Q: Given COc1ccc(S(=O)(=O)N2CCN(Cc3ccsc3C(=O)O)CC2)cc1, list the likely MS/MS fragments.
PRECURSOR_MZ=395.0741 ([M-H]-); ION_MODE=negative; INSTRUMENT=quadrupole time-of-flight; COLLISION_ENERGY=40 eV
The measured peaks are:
|| n || mass/charge || rel. int. || Annotation ||
|| 1 || 171.012 || 100.0 || C7H7O3S- ||
|| 2 || 351.087 || 30.1 || C16H19N2O3S2- ||
|| 3 || 138.038 || 21.4 || C7H8NS- ||
|| 4 || 184.007 || 21.1 || C7H6NO3S- ||
|| 5 || 155.989 || 16.8 || C6H4O3S- ||
|| 6 || 107.050 || 15.1 || C7H7O- ||
|| 7 || 186.023 || 13.6 || C7H8NO3S- ||
|| 8 || 141.001 || 7.3 || C6H5O2S- ||
|| 9 || 108.022 || 6.5 ||  ||
|| 10 || 93.035 || 4.1 || C6H5O- ||
|| 11 || 321.074 || 4.0 || C15H17N2O2S2- ||
|| 12 || 212.039 || 3.9 || C9H10NO3S- ||
|| 13 || 123.014 || 3.3 ||  ||
|| 14 || 255.089 || 3.2 ||  ||
|| 15 || 245.043 || 2.7 ||  ||
|| 16 || 82.997 || 2.3 || C4H3S- ||
